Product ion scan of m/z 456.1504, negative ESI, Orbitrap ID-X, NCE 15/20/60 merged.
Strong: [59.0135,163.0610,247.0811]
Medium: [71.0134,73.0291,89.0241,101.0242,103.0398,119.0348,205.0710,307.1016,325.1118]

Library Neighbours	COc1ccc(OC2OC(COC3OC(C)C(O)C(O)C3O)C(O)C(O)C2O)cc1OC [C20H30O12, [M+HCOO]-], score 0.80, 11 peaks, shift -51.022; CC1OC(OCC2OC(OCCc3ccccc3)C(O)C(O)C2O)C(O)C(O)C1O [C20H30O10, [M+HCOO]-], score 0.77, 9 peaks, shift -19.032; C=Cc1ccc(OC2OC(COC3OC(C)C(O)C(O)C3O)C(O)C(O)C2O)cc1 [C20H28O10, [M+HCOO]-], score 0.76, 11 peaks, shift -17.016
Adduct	[M-H]-
Formula	C20H27NO11
Class	Carbohydrates and carbohydrate conjugates
Smiles	CC1OC(OC2C(OC(C#N)c3ccc(O)cc3)OC(CO)C(O)C2O)C(O)C(O)C1O
